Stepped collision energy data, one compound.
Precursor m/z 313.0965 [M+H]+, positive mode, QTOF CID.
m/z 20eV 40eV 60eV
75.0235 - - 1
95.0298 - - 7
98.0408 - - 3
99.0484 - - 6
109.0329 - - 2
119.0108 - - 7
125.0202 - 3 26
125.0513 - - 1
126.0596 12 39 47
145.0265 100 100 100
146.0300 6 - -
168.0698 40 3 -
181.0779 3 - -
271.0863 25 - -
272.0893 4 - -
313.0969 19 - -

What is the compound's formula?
C15H12F4N2O
Enter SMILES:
CC(=O)Nc1cc(NCc2cc(F)c(F)cc2F)ccc1F
